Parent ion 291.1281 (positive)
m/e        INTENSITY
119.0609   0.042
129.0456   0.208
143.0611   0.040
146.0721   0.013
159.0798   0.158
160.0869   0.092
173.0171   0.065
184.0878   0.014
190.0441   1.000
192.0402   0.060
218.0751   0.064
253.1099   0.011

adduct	[M+H]+
formula	C14H18N4OS
fragments	218.0751 C11H12N3S+, 190.0441 C9H8N3S+, 173.0171 C9H5N2S+, 160.0869 C9H10N3+, 143.0611 C9H7N2+, 129.0456 C8H5N2+
smiles	CC(SCc1nc(N)c2ccccc2n1)C(=O)N(C)C
instrument	Bruker timsTOF Pro 2
collision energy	40 eV
ccs	164.2
